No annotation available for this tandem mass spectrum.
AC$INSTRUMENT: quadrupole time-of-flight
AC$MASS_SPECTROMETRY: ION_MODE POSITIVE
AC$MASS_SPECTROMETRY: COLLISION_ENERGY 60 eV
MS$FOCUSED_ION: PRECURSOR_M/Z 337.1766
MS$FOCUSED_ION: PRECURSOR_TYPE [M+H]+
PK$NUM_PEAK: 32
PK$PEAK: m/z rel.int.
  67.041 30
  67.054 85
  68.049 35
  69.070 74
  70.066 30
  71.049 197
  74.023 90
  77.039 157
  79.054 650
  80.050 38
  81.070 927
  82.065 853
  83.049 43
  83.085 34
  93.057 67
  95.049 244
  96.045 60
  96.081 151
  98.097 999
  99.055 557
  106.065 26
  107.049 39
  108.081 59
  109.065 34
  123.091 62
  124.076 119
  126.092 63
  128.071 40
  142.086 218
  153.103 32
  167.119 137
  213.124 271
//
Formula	C17H24N2O5
Smiles	O=C(NCCOc1ccc(OC)cc1)N1CCC(C)(C(=O)O)CC1
Name	1-{[2-(4-methoxyphenoxy)ethyl]carbamoyl}-4-methylpiperidine-4-carboxylic acid
